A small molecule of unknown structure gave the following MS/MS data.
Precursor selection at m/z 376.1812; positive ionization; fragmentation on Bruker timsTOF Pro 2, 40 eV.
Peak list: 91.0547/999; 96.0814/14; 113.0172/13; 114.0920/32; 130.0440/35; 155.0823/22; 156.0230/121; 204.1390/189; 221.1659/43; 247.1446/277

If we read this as [M+H]+, the neutral should be 376.1812 - 1.0073 = 375.1739 Da.
72 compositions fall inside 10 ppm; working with C18H25N5O2S (+2.7 ppm; RDBE 9).
What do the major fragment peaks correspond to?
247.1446 C14H19N2O2+, loss of C4H7N3S
221.1659 C13H21N2O+, loss of C5H5N3OS
204.1390 C13H18NO+, loss of C5H8N4OS
156.0230 C5H6N3OS+, loss of C13H20N2O
91.0547 C7H7+, loss of C11H19N5O2S; benzyl/tropylium
Fragments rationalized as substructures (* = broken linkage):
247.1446 *C(=O)NC1CN(Cc2ccccc2)CCC1CO
221.1659 *NC1CN(Cc2ccccc2)CCC1CO
204.1390 *C1CN(Cc2ccccc2)CCC1CO
156.0230 *C(=O)Nc1nnc(CC)s1
Everything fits CCc1nnc(NC(=O)NC2CN(Cc3ccccc3)CCC2CO)s1, a C18H25N5O2S molecule.
